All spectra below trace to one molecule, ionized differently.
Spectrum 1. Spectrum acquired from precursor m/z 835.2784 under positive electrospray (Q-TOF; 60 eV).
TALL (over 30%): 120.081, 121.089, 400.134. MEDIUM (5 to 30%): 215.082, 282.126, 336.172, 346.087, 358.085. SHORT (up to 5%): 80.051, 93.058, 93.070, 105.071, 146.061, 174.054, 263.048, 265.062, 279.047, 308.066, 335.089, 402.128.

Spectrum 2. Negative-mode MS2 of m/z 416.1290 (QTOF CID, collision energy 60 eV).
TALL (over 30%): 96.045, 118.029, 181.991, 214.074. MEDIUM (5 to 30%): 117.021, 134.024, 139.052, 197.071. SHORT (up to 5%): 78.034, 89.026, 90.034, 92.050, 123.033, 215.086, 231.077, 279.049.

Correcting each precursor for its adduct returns 417.1356 from 835.2784 as [2M+H]+, 417.1363 from 416.1290 as [M-H]-.
1. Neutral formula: C20H23N3O5S
2. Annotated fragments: from the [2M+H]+ precursor, 215.082 C12H11N2O2+; 121.089 C8H11N+; 120.081 C8H10N+; 105.071 C8H9+
3. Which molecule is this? N-[3-({2-hydroxy-4-azatricyclo[4.2.1.0,3,7]nonan-4-yl}sulfonyl)phenyl]-2,4-dimethyl-1,3-oxazole-5-carboxamide
4. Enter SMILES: Cc1nc(C)c(C(=O)Nc2cccc(S(=O)(=O)N3CC4CC5CC4C3C5O)c2)o1
